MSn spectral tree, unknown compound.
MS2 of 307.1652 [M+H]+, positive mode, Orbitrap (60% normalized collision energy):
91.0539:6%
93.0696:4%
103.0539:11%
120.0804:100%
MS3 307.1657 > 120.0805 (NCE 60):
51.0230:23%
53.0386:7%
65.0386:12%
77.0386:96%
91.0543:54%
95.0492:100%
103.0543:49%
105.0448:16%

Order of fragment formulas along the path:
C16H23N2O4+ -(C8H13NO4)-> C8H10N+
Q: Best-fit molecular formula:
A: C16H22N2O4
Q: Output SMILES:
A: NC(=O)C(O)C(Cc1ccccc1)NC(=O)OC1CCCC1
